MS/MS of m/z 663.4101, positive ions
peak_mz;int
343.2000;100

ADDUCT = [2M+Na]+
FORMULA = C18H28N2O3
FRAGMENTS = 343.2000 C18H28N2NaO3+
INSTRUMENT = Bruker timsTOF Pro 2
COLLISION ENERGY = 20 eV
CCS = 264.8
